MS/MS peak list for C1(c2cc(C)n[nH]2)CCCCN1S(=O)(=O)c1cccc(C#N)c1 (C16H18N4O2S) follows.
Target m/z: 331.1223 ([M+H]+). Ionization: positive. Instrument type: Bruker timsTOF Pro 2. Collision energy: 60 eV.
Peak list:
intense (30-100%) | 95.0608; 102.0343; 109.0766
moderate (5-30%) | 94.0655; 121.0764; 130.0403; 133.0764; 135.0921
